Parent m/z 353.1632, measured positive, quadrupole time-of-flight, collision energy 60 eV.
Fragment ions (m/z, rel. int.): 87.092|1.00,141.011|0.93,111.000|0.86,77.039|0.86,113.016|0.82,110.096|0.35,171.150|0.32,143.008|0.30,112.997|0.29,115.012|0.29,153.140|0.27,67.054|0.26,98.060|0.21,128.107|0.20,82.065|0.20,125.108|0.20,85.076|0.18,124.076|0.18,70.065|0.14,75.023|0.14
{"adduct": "[M+H]+", "formula": "C18H25ClN2O3", "smiles": "O=C(CCOc1ccccc1Cl)N1CCN(C2CCCC2O)CC1"}
